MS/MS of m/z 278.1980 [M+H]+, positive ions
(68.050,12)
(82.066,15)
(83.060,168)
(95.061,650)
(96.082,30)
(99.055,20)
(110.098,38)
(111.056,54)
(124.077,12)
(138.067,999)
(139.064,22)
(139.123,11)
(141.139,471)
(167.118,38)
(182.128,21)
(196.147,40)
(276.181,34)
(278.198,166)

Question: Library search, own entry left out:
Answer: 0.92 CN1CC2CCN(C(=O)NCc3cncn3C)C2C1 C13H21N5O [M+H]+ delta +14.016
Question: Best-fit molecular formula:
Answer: C14H23N5O
Question: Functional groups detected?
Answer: tertiary amine, urea, piperidine, pyrrolidine, imidazole
Question: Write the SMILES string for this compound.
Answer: CN1CC2CCCN(C(=O)NCc3cncn3C)C2C1
Question: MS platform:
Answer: Bruker timsTOF Pro 2
Question: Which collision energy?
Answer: stepped 20/40/60 eV
Question: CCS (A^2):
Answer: 163.6
